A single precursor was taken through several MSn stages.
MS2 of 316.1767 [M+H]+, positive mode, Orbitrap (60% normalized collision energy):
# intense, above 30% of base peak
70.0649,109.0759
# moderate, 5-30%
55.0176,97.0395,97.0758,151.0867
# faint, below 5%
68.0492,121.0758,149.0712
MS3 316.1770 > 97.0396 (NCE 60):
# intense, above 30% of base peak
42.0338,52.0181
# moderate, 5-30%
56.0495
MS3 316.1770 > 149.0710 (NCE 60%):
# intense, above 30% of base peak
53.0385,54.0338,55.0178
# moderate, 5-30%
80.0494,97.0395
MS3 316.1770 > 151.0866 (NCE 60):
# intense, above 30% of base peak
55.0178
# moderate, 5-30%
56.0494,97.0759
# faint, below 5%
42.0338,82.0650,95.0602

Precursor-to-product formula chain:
C16H22N5O2+ -(C12H17N3O)-> C4H5N2O+
C16H22N5O2+ -(C8H13N3O)-> C8H9N2O+
C16H22N5O2+ -(C8H11N3O)-> C8H11N2O+
Q: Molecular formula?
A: C16H21N5O2
Q: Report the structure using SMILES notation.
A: C1CN(C(=O)CCc2c(C)n[nH]c2C)CC1Oc1cccnn1
